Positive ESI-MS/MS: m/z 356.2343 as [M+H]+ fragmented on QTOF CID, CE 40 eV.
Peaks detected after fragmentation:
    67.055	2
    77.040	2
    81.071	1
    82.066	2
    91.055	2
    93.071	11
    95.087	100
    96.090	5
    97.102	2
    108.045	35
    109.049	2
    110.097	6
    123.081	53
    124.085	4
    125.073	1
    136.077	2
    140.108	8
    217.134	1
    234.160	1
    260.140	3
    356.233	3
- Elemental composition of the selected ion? C21H30N3O2+
- Annotate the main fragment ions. 140.108 C8H14NO+, 123.081 C8H11O+, 108.045 C6H6NO+, 95.087 C7H11+, 93.071 C7H9+
- Which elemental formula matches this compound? C21H29N3O2
- Ring/double-bond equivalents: 9
- Notes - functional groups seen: amide; pyrrolidine
- Annotation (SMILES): Cn1cccc1C(=O)NC12CCCC1N(C(=O)C13CCCCC1C3)CC2
